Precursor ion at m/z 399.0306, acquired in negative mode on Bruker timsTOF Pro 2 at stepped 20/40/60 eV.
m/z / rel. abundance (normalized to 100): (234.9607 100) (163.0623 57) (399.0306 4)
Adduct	[M-H]-
Candidate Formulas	C21H11F3O3S (-0.6 ppm), C16H12ClF3N4OS (+1.6 ppm), C10H15Cl2FN8O2S (-5.2 ppm), C16H10Cl2N8O (+6.0 ppm); 263 CHNOPSFCl formulas within 10 ppm
Formula	C16H12ClF3N4OS
Precursor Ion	C16H11ClF3N4OS-
Smiles	O=C(NC1CCc2[nH]nnc2C1)c1sc2cc(C(F)(F)F)ccc2c1Cl
